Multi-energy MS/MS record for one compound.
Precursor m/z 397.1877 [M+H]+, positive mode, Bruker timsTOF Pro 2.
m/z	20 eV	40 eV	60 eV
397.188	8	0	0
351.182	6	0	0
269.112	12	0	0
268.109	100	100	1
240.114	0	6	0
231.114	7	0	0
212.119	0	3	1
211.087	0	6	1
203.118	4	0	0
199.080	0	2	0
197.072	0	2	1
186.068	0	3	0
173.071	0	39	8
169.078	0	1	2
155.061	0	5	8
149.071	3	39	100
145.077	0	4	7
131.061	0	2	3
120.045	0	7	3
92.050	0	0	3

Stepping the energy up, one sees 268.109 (C15H14N3O2+) lose its lead to 149.071 (C8H9N2O+).
fragments: 268.109 C15H14N3O2+; 173.071 C10H9N2O+; 149.071 C8H9N2O+
formula: C21H24N4O4
smiles: O=C(O)C1CCCCN1C(=O)c1cccc(NC(=O)c2cc(C3CC3)n(C)n2)c1
